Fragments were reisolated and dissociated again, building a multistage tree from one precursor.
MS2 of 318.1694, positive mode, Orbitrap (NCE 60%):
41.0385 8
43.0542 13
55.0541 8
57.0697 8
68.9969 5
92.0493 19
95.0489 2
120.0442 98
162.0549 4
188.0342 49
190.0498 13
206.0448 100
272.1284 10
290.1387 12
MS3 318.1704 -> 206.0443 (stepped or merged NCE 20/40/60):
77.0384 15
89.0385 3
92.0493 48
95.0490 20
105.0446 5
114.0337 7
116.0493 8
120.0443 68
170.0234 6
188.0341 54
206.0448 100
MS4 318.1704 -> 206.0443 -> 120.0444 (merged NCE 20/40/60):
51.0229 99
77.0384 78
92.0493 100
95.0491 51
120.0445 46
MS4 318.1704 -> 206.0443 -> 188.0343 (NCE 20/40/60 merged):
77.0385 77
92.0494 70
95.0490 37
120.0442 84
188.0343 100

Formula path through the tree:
C18H24NO4+ -(C8H16)-> C10H8NO4+ -(H2O)-> C10H6NO3+
Which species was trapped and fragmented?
[M+H]+
What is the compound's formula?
C18H23NO4
Can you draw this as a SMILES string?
CCCCCCn1c(=O)c(C(=O)OCC)c(O)c2ccccc21
